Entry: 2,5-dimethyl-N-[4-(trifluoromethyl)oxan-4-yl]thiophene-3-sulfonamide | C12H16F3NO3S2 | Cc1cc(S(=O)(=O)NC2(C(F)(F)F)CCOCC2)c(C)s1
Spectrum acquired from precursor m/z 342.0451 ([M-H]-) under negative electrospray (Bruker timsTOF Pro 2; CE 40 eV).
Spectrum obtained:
+++ (>30%) at m/z 178.0699,242.0320.
++ (5-30%) at m/z 68.9951,92.0497,110.0193,125.0426,144.0811,163.0463.
Collision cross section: 175.7
